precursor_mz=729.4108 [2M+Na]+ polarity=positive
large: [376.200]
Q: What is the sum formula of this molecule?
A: C21H27N3O2
Q: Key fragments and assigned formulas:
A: 376.200 C21H27N3NaO2+
Q: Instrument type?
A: Bruker timsTOF Pro 2
Q: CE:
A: 40 eV
Q: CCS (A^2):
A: 272.4
